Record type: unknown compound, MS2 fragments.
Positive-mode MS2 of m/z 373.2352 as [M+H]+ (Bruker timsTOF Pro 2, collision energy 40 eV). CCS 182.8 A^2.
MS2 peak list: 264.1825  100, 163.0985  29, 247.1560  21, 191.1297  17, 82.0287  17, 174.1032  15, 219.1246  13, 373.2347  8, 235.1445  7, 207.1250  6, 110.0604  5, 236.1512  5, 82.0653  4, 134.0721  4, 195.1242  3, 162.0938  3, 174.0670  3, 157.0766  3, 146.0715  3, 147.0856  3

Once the [M+H]+ adduct is accounted for, M = 373.2352 - 1.0073 = 372.2279 Da.
For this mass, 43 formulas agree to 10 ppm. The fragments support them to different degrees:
C19H28N6O2 +1.5 ppm, 99%
C14H29ClN10 +3.8 ppm, 92%
C17H27F3N6 +8.0 ppm, 98%
C14H26F2N10 -8.3 ppm, 98%
C19H33FN2O2S +8.7 ppm, 98%
Fragment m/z 162.0938 (C10H12NO+) is derivable from C19H28N6O2 only; C17H27F3N6 lacks the atoms for it.
Top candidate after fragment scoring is C19H28N6O2 at +1.5 ppm with RDBE 9.
How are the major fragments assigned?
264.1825 C13H22N5O+, loss of C6H7NO
247.1560 C13H19N4O+, loss of C6H10N2O
191.1297 C10H15N4+, loss of C9H14N2O2
163.0985 C8H11N4+, loss of C11H18N2O2
82.0287 C4H4NO+, loss of C15H25N5O
Likely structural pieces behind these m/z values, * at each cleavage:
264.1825 *NC1CCN(c2nc(C(=O)N(C)C)nc(C)c2C)C1
247.1560 *C1CCN(c2nc(C(=O)N(C)C)nc(C)c2C)C1
191.1297 *NC1CCN(c2nc(*)nc(C)c2C)C1
Best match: CCc1nocc1CNC1CCN(c2nc(C(=O)N(C)C)nc(C)c2C)C1 [C19H28N6O2]
